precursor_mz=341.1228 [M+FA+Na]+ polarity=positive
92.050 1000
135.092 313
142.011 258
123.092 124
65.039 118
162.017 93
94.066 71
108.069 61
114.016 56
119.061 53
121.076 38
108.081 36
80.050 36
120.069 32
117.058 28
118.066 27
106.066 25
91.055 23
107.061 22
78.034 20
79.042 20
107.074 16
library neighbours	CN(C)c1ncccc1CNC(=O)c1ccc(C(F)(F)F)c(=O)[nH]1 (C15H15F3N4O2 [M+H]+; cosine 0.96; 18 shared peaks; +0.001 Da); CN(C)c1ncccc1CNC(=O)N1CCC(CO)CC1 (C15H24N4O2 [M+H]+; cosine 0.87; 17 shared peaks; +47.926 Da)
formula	C14H16N4O2
fragments	135.092 C8H11N2+, 123.092 C7H11N2+, 92.050 C6H6N+
rdbe	9
smiles	c1cc[nH]c(=O)c1C(=O)N1CCCC(c2ccn[nH]2)C1
instrument	Bruker timsTOF Pro 2
collision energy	60 eV
ccs	178.8
